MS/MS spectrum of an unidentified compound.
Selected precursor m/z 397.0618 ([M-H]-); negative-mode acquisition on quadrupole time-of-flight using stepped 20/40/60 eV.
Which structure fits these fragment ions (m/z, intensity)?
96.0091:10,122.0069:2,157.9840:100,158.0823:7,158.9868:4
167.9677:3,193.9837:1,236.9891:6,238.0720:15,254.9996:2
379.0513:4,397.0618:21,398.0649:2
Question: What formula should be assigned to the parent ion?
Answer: C17H18ClN2O5S-
Question: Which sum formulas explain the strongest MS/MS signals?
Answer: 238.0720 C11H12NO5-; 236.9891 C10H6ClN2OS-; 158.0823 C7H12NO3-; 157.9840 C6H5ClNS-; 96.0091 C4H2NO2-
Question: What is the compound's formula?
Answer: C17H19ClN2O5S
Question: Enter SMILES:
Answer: O=C(CC1Sc2ccc(Cl)cc2NC1=O)NCC1(C(=O)O)CCOCC1
